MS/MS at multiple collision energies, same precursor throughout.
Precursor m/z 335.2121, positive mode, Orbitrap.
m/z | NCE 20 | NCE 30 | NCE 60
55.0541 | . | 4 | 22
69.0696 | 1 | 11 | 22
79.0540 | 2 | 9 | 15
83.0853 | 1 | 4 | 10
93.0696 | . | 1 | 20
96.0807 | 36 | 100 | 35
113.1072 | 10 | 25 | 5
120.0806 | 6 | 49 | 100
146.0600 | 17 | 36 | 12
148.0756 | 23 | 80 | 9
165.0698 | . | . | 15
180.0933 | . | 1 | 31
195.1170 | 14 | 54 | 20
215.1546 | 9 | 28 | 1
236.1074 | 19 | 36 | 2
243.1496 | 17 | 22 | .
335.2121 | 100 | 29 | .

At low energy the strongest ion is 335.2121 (C22H27N2O+), but at high energy 120.0806 (C8H10N+) outgrows it.
Selected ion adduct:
[M+H-H2O]+
Provide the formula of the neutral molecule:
C22H28N2O2
Elucidated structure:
Cc1ccc(C(O)(C(=O)NNC2CCCCC2)c2ccc(C)cc2)cc1
